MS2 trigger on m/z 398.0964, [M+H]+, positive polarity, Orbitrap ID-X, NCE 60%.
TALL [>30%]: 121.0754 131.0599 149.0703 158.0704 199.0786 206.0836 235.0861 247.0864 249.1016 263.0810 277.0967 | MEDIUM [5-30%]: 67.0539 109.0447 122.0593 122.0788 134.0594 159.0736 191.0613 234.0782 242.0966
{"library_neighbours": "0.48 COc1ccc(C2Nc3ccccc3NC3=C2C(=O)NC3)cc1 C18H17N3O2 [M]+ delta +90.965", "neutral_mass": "397.0908", "formula": "C17H17F2N3O4S", "rdbe": "10", "smiles": "c1cc(C(F)(F)C(=O)Nc2ccc3c(c2)N(S(N)(=O)=O)CC3)ccc1OC"}
